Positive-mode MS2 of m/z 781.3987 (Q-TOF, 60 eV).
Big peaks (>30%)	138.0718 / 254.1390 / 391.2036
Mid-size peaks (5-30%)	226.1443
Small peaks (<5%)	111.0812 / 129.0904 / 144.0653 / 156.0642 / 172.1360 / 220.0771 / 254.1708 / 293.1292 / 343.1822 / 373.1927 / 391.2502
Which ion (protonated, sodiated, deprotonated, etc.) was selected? [2M+H]+
What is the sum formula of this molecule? C21H27FN2O4
Determine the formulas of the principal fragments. 254.1390 C13H20NO4+, 226.1443 C12H20NO3+, 138.0718 C8H9FN+
IHD? 9
Canonical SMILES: Cc1ccc(N2CC(C(=O)N3CCOCC4(CCOCC4)C3)CC2=O)cc1F
